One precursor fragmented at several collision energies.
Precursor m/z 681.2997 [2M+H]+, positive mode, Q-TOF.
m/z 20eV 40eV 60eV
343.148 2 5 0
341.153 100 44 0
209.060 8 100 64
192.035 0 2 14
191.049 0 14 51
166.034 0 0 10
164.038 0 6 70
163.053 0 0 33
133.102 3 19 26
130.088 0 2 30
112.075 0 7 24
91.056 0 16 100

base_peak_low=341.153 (C16H25N2O4S+); base_peak_high=91.056 (C7H7+)
Q: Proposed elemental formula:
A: C16H24N2O4S
Q: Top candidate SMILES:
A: CCCC(NS(=O)(=O)N1CCC(C(=O)O)CC1)c1ccccc1
Q: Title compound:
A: 1-[(1-phenylbutyl)sulfamoyl]piperidine-4-carboxylic acid
